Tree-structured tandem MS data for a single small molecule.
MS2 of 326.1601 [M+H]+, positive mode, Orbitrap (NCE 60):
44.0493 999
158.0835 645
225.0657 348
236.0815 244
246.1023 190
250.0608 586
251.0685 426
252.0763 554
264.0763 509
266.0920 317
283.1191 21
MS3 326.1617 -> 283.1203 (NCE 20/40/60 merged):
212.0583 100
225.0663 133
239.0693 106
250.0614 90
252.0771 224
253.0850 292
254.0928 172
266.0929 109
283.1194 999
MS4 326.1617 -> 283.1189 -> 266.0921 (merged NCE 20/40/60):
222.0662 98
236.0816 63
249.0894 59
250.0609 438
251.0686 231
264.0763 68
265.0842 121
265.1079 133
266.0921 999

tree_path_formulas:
C17H20N5O2+ -(C2H5N)-> C15H15N4O2+ -(H3N)-> C15H12N3O2+
Anyone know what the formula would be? C17H19N5O2
Which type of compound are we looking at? Isoquinoline quinones
Inferred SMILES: NCCNc1ccc(NCCN)c2c1C(=O)c1ccncc1C2=O
Known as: Pixantrone
